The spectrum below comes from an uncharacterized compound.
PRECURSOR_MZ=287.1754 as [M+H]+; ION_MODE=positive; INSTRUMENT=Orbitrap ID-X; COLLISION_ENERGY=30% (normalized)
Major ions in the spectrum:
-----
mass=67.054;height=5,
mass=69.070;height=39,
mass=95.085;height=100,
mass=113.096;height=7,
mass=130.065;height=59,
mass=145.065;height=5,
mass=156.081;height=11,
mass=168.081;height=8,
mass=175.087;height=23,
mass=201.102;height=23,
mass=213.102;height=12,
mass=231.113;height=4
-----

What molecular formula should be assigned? C17H22N2O2
2D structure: CC1(C)CC(NC(=O)Cn2ccc3ccccc32)CCO1
